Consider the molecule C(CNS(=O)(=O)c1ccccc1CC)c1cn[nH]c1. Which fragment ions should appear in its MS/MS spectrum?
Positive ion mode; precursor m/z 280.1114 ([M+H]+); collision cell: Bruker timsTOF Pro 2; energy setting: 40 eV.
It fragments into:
strong (>30%): 79.055 [C6H7+] 95.061 [C5H7N2+] 105.070 [C8H9+]
medium (5-30%): 68.050 77.039 [C6H5+] 103.055 [C8H7+]
weak (<5%): 69.045 [C3H5N2+] 82.053 [C4H6N2+] 110.072 [C5H8N3+]
Ion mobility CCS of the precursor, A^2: 168.9
